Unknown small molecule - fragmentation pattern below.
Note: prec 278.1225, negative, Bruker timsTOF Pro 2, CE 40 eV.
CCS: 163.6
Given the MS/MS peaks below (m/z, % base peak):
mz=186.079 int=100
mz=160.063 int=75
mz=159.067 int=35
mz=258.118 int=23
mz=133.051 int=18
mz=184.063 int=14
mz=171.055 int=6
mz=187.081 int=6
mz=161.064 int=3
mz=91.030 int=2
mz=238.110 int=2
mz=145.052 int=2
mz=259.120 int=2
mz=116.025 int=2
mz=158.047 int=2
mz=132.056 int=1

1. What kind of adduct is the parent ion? [M-H]-
2. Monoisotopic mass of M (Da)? 279.1296
3. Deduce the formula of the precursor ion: C13H14F2N5-
4. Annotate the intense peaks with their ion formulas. 186.079 C9H8N5-, 160.063 C7H6N5-, 159.067 C8H7N4-
5. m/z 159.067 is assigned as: C8H7N4-
6. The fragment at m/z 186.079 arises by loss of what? C4H6F2
7. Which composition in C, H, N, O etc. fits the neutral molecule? C13H15F2N5
8. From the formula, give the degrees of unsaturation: 8
9. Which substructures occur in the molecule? pyridine; pyrimidine
10. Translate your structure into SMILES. Nc1ccc2c(NC3CCC(F)(F)CC3)ncnc2n1
